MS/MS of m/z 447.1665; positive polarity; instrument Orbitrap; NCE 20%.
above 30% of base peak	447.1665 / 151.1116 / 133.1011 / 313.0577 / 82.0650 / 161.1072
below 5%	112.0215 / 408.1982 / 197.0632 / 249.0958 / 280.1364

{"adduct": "[M+H]+", "candidate_formulas": "C19H25F3N4O3S (-1.6 ppm), C14H29ClFN6O5P (-3.9 ppm), C16H26F4N4O4S (-4.2 ppm); 118 CHNOPSFCl formulas within 5 ppm", "formula": "C19H25F3N4O3S", "fragments": "313.0577 C9H12F3N4O3S+, 249.0958 C9H12F3N4O+, 197.0632 C10H13O2S+, 133.1011 C10H13+, 82.0650 C5H8N+", "smiles": "Cn1c(C(F)(F)F)nn(C2CCN(S(=O)(=O)c3c(C)c(C)cc(C)c3C)CC2)c1=O"}
